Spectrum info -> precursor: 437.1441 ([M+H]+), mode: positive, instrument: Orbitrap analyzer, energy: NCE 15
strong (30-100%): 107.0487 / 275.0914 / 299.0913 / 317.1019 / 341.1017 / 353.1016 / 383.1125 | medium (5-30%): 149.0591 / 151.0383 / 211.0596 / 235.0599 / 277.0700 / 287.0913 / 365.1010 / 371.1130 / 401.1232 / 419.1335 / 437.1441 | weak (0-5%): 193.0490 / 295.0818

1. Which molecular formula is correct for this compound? C21H24O10
2. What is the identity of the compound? Nothofagin
3. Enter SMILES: Oc1c(C(=O)CCc2ccc(O)cc2)c(O)cc(O)c1C1OC(CO)C(O)C(O)C1O
